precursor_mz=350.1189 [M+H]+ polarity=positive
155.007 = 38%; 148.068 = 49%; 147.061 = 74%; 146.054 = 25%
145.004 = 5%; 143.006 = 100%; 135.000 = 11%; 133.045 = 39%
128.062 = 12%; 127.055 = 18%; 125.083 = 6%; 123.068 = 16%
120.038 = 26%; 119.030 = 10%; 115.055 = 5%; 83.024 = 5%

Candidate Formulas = C13H17F6NO3 (+1.0 ppm), C10H25Cl2N5O2S (+2.9 ppm), C16H17ClFN5O (+3.0 ppm); 86 CHNOPSFCl formulas within 10 ppm
Formula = C16H17ClFN5O
Precursor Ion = C16H18ClFN5O+
Rdbe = 10
Name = N-{[1-(2-chloro-4-fluorophenyl)cyclopropyl]methyl}-5H,6H,7H,8H-[1,2,4]triazolo[1,5-a]pyrazine-7-carboxamide
Smiles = O=C(NCC1(c2ccc(F)cc2Cl)CC1)N1CCn2ncnc2C1
Instrument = Bruker timsTOF Pro 2
Collision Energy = 60 eV
Ccs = 176.0
